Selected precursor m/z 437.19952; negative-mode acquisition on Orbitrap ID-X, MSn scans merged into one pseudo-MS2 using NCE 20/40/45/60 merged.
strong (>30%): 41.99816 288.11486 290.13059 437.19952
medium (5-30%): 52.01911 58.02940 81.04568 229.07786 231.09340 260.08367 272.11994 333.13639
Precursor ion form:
[M-H]-
MONOISOTOPIC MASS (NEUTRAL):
438.2067
Formula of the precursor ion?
C24H26FN4O3-
Major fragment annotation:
333.13639 C16H18FN4O3-, 290.13059 C15H17FN3O2-, 288.11486 C15H15FN3O2-, 260.08367 C13H11FN3O2-, 231.09340 C13H12FN2O-, 81.04568 C4H5N2-, 52.01911 C3H2N-, 41.99816 CNO-
Which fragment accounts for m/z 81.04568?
C4H5N2-
Identify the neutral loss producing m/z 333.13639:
C8H8
Substructure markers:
41.99816 = cyanate
Formula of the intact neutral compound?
C24H27FN4O3
In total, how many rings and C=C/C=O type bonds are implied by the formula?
13
Functional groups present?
amide, imide, tertiary amine, urea, benzene ring, piperidine, aryl fluoride
Structural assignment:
O=C(CN1CCC2(CC1)NC(=O)N(Cc1ccc(F)cc1)C2=O)NCCc1ccccc1
